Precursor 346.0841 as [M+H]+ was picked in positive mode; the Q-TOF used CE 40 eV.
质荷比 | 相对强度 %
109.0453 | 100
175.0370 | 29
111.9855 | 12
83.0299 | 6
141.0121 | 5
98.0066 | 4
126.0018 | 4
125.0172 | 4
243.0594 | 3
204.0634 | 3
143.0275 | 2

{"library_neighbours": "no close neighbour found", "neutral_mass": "345.0759", "formula": "C14H14F3N3O2S", "fragments": "175.0370 C8H6F3O+; 141.0121 C5H5N2OS+; 111.9855 C4H2NOS+", "rdbe": "8", "groups": "amide; primary amine; benzene ring; thiazole; trifluoromethyl", "smiles": "NCc1nc(C(=O)N(C)Cc2ccccc2OC(F)(F)F)cs1"}
